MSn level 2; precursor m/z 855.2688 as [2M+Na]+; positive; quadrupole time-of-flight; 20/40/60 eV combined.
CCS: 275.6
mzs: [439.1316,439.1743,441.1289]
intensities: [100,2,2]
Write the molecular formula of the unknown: C21H24N2O5S
